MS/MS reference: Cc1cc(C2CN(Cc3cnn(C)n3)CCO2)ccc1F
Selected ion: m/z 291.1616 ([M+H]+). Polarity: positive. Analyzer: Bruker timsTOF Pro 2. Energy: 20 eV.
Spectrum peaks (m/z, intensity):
291.1621 | 100 C15H20FN4O+ / 195.1058 | 57 / 96.0561 | 19 C4H6N3+ / 139.0982 | 17 C6H11N4+ / 164.0878 | 6 C10H11FN+ / 218.1097 | 2 / 230.1098 | 2 C13H13FN3+
